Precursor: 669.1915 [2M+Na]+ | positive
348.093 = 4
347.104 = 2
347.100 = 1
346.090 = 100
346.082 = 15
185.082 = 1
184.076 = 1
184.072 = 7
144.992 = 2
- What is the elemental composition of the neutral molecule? C13H19F2NO4S
- Rings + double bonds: 4
- Which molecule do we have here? N-{1-[2-(difluoromethoxy)phenyl]propyl}-2-methoxyethane-1-sulfonamide
- Give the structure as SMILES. C(CS(=O)(=O)NC(CC)c1ccccc1OC(F)F)OC
- Which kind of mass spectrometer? Bruker timsTOF Pro 2
- Collision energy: 40 eV
- Collision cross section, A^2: 241.2
